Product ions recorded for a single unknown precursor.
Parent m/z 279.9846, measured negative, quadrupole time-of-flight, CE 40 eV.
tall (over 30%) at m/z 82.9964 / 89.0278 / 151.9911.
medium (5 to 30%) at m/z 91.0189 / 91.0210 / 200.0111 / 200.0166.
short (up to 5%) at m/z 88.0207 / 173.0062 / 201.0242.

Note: [M-H]- assumed; M = 279.9846 + 1.0073 = 280.9919 Da.
Mass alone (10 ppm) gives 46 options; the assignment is C12H8ClNO3S, error +1.9 ppm, RDBE 9.
Formulas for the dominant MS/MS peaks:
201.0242 C11H7NOS-, loss of CClO2
200.0166 C11H6NOS-, loss of CHClO2
200.0111 C8H7ClNO3-, loss of C4S
151.9911 C7H3ClNO-, loss of C5H4O2S
91.0189 C6H3O-, loss of C6H4ClNO2S
89.0278 C6H3N-, loss of C6H4ClO3S
82.9964 C4H3S-, loss of C8H4ClNO3
Pieces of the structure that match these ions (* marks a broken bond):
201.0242 *c1ccc(*)c(NC(=O)c2cccs2)c1
200.0166 *c1ccc(*)c(NC(=O)c2cccs2)c1
200.0111 *C(=O)Nc1cc(C(=O)O)ccc1Cl
82.9964 *c1cccs1
Identified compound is 4-chloro-3-(thiophene-2-amido)benzoic acid; C12H8ClNO3S; Clc1ccc(C(=O)O)cc1NC(=O)c1cccs1
